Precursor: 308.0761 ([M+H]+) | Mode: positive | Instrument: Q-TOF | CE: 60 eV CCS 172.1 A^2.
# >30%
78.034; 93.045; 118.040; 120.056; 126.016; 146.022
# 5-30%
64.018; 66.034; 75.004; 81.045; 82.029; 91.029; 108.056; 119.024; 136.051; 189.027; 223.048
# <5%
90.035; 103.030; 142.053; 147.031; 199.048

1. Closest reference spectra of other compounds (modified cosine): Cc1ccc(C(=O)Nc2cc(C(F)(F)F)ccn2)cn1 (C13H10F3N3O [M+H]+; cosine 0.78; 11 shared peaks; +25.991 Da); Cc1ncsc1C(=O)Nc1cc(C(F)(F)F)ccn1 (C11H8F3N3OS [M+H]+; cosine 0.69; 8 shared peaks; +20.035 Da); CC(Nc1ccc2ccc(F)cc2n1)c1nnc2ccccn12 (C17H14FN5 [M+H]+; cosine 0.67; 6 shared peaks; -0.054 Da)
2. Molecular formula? C13H8F3N5O
3. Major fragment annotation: 146.022 C6H3F3N+, 120.056 C6H6N3+, 118.040 C6H4N3+, 93.045 C5H5N2+, 78.034 C5H4N+
4. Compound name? N-[4-(trifluoromethyl)pyridin-2-yl]-[1,2,4]triazolo[4,3-a]pyridine-6-carboxamide
5. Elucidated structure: O=C(Nc1cc(C(F)(F)F)ccn1)c1ccc2nncn2c1
